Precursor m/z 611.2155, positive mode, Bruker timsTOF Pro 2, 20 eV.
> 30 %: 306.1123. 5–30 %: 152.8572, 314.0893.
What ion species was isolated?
[2M+H]+
Give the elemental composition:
C14H16ClN5O
What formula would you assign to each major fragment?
306.1123 C14H17ClN5O+
